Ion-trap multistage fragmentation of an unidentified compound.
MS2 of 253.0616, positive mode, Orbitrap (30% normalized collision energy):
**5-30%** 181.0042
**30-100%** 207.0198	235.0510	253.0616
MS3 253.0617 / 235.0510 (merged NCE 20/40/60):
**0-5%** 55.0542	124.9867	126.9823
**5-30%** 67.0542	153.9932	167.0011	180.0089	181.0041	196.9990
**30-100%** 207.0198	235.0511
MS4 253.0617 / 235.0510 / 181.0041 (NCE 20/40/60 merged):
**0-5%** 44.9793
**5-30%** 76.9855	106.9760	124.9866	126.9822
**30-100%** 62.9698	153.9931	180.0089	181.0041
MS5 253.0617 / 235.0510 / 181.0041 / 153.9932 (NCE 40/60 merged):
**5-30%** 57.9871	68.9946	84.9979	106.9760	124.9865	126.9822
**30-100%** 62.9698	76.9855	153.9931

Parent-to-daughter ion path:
C9H12F3N2OS+, minus H2O gives C9H10F3N2S+, minus C4H6 gives C5H4F3N2S+, minus CHN gives C4H3F3NS+
1. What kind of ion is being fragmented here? [M+H]+
2. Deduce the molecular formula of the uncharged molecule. C9H11F3N2OS
3. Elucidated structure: OC1CCCN(c2ncc(C(F)(F)F)s2)C1
